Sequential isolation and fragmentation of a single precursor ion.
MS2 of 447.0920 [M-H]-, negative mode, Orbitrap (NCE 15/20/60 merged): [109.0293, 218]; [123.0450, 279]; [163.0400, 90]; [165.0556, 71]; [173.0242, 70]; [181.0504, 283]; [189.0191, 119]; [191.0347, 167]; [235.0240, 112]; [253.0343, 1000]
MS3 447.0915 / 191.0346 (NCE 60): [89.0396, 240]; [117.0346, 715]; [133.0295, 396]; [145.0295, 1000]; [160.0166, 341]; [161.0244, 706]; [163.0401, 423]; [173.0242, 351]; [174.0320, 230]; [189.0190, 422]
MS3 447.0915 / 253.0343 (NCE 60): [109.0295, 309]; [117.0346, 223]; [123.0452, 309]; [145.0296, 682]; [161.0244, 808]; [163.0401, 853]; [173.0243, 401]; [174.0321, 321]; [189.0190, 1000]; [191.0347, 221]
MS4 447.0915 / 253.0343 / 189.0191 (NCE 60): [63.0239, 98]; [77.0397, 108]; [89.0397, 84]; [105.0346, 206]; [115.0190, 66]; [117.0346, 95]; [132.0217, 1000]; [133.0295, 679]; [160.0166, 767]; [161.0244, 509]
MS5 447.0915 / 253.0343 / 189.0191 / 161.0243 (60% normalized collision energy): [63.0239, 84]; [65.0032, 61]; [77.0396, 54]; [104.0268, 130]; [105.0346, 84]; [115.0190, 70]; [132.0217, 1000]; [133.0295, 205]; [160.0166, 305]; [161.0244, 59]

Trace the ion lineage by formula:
C21H19O11-, minus C11H12O7 gives C10H7O4-
C21H19O11-, minus C10H10O4 gives C11H9O7-, minus CH4O3 gives C10H5O4-, minus CO gives C9H5O3-
FORMULA: C21H20O11
NAME: Cimicifugic acid B
SMILES: COc1ccc(C=CC(=O)OC(C(=O)O)C(O)(Cc2ccc(O)c(O)c2)C(=O)O)cc1O
